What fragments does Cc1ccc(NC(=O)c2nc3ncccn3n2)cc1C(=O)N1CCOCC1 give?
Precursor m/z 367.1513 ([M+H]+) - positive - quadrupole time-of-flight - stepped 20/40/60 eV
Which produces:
{77.0387, 4%} = C6H5+, {79.0290, 4%}, {104.0496, 5%} = C7H6N+, {121.0509, 3%} = C5H5N4+, {132.0447, 29%} = C8H6NO+, {147.0305, 16%} = C6H3N4O+, {160.0399, 54%} = C9H6NO2+, {224.0931, 6%} = C12H10N5+, {225.0875, 2%}, {252.0882, 8%} = C13H10N5O+, {280.0833, 100%} = C14H10N5O2+, {367.1511, 10%} = C18H19N6O3+
Collision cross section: 192.3
